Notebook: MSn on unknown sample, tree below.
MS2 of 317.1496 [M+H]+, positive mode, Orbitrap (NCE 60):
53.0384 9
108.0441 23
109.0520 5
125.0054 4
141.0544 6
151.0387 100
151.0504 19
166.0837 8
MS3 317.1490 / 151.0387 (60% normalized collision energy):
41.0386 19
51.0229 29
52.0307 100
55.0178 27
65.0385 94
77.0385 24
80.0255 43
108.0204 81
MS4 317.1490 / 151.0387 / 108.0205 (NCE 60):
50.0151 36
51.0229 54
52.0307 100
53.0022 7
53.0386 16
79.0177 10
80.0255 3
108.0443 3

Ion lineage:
C17H21N2O4+, minus C9H14N2O gives C8H7O3+, minus C2H3O gives C6H4O2+
Q: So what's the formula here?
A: C17H20N2O4
Q: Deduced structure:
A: c1cc(C)oc1C=NNC(=O)c1ccc(OC(C)C)c(OC)c1
Q: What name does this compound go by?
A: 4-isopropoxy-3-methoxy-N'-[(5-methyl-2-furyl)methylene]benzohydrazide
